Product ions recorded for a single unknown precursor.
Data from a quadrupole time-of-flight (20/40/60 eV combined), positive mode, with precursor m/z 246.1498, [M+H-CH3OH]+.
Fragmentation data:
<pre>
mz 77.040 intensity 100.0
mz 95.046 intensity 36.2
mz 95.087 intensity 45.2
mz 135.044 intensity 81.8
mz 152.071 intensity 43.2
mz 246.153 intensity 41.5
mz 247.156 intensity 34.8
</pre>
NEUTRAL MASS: 277.1678
PRECURSOR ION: C15H20NO2+
FRAGMENTS: 152.071 C8H10NO2+; 135.044 C8H7O2+; 95.087 C7H11+; 77.040 C6H5+
DIAGNOSTIC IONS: 135.044 = methylenedioxybenzyl or methoxybenzoyl; 77.040 = phenyl
FORMULA: C16H23NO3
RDBE: 6
GROUPS: amide; methoxy; benzene ring
NAME: 3-methoxy-N-{2-[1-(methoxymethyl)cyclobutyl]ethyl}benzamide
SMILES: COCC1(CCNC(=O)c2cccc(OC)c2)CCC1
